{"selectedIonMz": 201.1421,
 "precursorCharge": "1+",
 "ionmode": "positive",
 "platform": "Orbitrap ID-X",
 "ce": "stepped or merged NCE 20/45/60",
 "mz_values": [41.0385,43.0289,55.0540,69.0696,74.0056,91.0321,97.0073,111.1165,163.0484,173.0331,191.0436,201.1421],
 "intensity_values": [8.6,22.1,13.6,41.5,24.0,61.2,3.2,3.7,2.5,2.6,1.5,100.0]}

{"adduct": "[M+H]+", "neutral_mass": "200.1347", "precursor_ion": "C10H21N2S+", "fragments": "91.0321 C2H7N2S+, 74.0056 C2H4NS+, 69.0696 C5H9+", "formula": "C10H20N2S", "rdbe": "2", "groups": "thioether", "smiles": "CSC1=NC(C)(C)CCC(C)(C)N1"}
